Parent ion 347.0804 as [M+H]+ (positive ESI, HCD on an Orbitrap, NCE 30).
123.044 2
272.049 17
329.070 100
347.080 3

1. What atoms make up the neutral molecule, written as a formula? C15H14N4O4S
2. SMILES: O=c1c2nc(Sc3ccccc3C(=O)O)n(C)c2n(C)c(=O)n1C
